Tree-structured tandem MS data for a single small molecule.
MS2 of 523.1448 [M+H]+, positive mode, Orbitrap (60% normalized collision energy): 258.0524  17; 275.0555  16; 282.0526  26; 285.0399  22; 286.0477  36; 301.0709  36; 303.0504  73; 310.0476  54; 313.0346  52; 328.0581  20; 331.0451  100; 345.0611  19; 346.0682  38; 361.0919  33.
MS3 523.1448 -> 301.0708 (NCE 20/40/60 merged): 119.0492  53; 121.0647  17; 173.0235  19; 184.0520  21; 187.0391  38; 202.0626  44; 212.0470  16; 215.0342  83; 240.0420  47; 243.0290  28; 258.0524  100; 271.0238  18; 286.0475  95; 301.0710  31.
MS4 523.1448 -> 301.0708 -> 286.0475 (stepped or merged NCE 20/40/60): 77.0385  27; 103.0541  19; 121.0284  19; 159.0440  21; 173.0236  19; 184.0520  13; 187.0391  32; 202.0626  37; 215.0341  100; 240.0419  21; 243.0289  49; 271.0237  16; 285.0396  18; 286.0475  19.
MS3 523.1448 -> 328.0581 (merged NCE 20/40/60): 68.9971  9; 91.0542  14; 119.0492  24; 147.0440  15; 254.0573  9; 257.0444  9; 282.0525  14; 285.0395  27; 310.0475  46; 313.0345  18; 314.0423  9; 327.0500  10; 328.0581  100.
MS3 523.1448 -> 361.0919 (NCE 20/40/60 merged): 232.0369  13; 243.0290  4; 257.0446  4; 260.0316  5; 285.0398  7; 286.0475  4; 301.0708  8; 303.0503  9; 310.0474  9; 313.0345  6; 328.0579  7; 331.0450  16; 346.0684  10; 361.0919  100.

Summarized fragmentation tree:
C24H27O13+ -(C8H14O7)-> C16H13O6+ -(CH3)-> C15H10O6+
C24H27O13+ -(C7H15O6)-> C17H12O7+
C24H27O13+ -(C6H10O5)-> C18H17O8+
Question: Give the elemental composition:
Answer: C24H26O13
Question: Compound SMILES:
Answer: COc1cc(OC)c(-c2coc3cc(OC4OC(CO)C(O)C(O)C4O)c(OC)c(O)c3c2=O)cc1O
